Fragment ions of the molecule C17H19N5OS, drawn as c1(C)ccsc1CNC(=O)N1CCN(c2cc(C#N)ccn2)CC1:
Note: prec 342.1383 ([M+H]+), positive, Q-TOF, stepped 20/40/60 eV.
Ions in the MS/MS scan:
0-5% at m/z 84.0805,92.0493,119.0584 [C7H7N2+],146.0692 [C8H8N3+],173.0820,187.0984,189.1120 [C10H13N4+],190.1167.
5-30% at m/z 77.0412,78.0484,215.0912 [C11H11N4O+].
30-100% at m/z 111.0273.
CCS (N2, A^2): 171.0
